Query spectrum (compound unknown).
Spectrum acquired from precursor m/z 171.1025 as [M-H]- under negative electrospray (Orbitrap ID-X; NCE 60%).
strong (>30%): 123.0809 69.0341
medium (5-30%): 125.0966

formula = C9H16O3
smiles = CCC1CCC(O)(C(=O)O)CC1
